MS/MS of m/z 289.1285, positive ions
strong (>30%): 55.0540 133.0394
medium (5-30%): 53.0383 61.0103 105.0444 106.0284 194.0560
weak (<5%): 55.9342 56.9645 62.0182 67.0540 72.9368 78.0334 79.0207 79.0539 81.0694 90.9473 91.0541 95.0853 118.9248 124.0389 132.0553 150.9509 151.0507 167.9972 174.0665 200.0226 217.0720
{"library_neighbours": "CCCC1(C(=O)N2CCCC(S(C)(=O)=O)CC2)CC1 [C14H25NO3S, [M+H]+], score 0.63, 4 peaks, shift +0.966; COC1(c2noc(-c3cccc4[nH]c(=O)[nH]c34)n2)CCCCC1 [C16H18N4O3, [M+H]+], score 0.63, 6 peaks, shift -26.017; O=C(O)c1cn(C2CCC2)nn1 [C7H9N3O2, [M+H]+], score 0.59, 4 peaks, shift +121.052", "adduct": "[M+H]+", "neutral_mass": "288.1222", "candidate_formulas": "C9H17ClN8O (-0.6 ppm), C11H20ClF3N2O (-1.4 ppm), C11H22F2O4S (+1.9 ppm), C14H16N4O3 (-3.5 ppm), C12H15F3N4O (+5.0 ppm); 16 CHNOPSFCl formulas within 5 ppm", "formula": "C14H16N4O3", "smiles": "C1CC1CN(C)C(=O)c1ccc2c(=O)[nH]c(=O)n(C)c2n1", "instrument": "Orbitrap ID-X", "collision_energy": "NCE 60%"}
